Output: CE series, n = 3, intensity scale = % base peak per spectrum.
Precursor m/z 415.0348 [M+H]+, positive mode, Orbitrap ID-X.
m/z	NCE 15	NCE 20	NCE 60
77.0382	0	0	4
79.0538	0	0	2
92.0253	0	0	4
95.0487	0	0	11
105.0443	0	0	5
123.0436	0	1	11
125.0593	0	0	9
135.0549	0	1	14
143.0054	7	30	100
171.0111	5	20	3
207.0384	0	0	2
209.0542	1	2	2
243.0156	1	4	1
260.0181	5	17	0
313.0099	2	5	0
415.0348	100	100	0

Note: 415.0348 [C17H17ClFN2O3S2+] is the top peak at low CE, replaced by 143.0054 [C7H5ClF+] once the energy is high.
1. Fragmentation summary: 171.0111 C7H7O3S+, 143.0054 C7H5ClF+, 95.0487 C6H7O+
2. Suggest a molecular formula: C17H16ClFN2O3S2
3. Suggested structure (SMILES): COc1ccc(S(=O)(=O)N2CCN=C2SCc2c(F)cccc2Cl)cc1
